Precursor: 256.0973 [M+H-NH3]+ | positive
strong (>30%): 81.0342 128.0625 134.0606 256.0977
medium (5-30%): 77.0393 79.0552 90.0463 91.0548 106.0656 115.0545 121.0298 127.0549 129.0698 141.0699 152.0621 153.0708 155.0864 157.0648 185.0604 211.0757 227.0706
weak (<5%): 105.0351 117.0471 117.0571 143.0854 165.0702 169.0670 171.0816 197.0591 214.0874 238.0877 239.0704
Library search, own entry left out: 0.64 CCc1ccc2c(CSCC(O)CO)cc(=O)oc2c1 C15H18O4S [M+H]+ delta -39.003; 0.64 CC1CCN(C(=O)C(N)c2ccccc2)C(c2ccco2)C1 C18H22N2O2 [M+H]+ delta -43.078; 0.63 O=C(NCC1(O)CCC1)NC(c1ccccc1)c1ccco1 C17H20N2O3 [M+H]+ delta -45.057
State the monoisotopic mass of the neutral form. 272.1161
Which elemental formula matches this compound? C15H16N2O3
Main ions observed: 211.0757 C14H11O2+; 134.0606 C8H8NO+; 121.0298 C7H5O2+; 106.0656 C7H8N+; 91.0548 C7H7+; 81.0342 C5H5O+; 79.0552 C6H7+; 77.0393 C6H5+
Which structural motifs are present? amide; benzene ring; furan
Putative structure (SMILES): c1ccoc1CCC(=O)NCc1cccc(C(N)=O)c1
Which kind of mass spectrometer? Bruker timsTOF Pro 2
Energy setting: 20/40/60 eV combined
Collision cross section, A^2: 164.3
